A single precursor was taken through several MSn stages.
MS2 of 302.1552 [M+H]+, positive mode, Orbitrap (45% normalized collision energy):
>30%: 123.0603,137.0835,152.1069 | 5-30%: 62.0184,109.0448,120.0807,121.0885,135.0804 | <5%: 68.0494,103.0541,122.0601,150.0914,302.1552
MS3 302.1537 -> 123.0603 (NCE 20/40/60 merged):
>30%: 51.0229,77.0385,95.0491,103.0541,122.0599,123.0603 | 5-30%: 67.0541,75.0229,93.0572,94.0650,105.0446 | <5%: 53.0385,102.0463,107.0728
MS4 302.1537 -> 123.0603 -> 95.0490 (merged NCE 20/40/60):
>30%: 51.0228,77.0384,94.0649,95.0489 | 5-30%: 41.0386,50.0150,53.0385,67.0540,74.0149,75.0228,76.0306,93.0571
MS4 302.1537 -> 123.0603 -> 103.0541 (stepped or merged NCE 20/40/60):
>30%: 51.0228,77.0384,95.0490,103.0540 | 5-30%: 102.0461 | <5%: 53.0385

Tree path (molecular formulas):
C18H21FNO2+ -(C10H13NO2)-> C8H8F+ -(FH)-> C8H7+
Formula	C18H20FNO2
Smiles	COc1c(C)cc(NC(=O)CCc2ccccc2F)cc1C
Name	3-(2-fluorophenyl)-N-(4-methoxy-3,5-dimethylphenyl)propanamide
